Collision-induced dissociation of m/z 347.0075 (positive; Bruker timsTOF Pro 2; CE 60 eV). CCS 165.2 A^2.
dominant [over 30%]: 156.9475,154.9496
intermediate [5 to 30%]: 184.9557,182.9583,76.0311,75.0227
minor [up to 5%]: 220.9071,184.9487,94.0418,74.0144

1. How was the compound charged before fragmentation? [M+H]+
2. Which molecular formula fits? C12H15BrN2O3S
3. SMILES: O=C(CCNS(=O)(=O)c1ccccc1Br)NC1CC1
